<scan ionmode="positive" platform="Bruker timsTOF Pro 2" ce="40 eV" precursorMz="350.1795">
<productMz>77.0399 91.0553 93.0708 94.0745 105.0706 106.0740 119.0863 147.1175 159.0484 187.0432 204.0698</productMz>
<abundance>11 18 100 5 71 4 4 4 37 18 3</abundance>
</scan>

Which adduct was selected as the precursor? [M+H]+
Exact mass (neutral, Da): 349.1712
Give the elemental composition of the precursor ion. C19H28NO3S+
Note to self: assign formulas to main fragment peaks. 187.0432 C8H11O3S+; 159.0484 C7H11O2S+; 105.0706 C8H9+; 93.0708 C7H9+; 91.0553 C7H7+
m/z 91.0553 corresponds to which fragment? C7H7+
Seeing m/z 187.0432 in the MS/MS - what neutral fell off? C11H17N
Motif-indicating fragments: 91.0553 = benzyl/tropylium, 77.0399 = phenyl
Predicted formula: C19H27NO3S
In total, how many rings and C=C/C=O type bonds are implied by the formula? 7
Which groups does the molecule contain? amide, sulfone, benzene ring
Proposed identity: N-[2-methyl-1-(2-methylphenyl)propan-2-yl]-6,6-dioxo-6lambda6-thiaspiro[2.5]octane-1-carboxamide
Elucidated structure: Cc1ccccc1CC(C)(C)NC(=O)C1CC12CCS(=O)(=O)CC2
